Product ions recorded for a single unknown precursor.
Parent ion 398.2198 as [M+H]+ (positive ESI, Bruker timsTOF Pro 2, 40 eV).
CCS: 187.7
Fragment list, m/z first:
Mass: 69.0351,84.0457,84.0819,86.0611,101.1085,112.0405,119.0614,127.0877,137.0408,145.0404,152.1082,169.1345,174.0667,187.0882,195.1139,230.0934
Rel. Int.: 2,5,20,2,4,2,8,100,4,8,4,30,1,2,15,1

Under [M+H]+, neutral M equals 398.2198 - 1.0073 = 397.2125 Da.
Formula: C21H27N5O3, +2.9 ppm, RDBE 11 (one of 54 candidates at 10 ppm).
Candidate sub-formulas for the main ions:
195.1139 C10H15N2O2+, loss of C11H13N3O
169.1345 C9H17N2O+, loss of C12H11N3O2
145.0404 C8H5N2O+, loss of C13H23N3O2
127.0877 C6H11N2O+, loss of C15H17N3O2
119.0614 C7H7N2+, loss of C14H21N3O3
84.0819 C5H10N+, loss of C16H18N4O3; tetrahydropyridinium (piperidine type)
84.0457 C4H6NO+, loss of C17H22N4O2
Fragment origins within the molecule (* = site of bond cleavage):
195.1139 *C(=O)N1CCC(NC(=O)C2CC2)CC1
169.1345 *N1CCC(NC(=O)C2CC2)CC1
145.0404 *c1nc(-c2ccccc2)no1
84.0819 *C1CCN(*)CC1
Compound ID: 4-cyclopropaneamido-N-[2-(3-phenyl-1,2,4-oxadiazol-5-yl)propyl]piperidine-1-carboxamide; molecular formula C21H27N5O3; SMILES o1nc(-c2ccccc2)nc1C(C)CNC(=O)N1CCC(NC(=O)C2CC2)CC1
FYI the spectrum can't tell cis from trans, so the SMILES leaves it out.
